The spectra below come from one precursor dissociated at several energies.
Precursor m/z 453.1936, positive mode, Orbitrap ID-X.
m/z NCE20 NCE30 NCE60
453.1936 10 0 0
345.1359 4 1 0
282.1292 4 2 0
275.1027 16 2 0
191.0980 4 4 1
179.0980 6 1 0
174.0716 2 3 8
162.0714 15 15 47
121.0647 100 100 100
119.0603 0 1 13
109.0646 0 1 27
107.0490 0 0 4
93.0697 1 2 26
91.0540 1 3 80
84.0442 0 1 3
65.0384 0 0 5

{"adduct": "[M+H]+", "formula": "C24H25FN4O4", "smiles": "COc1ccccc1CN1C(=O)NC(CCC(=O)NCCc2c[nH]c3ccc(F)cc23)C1=O"}
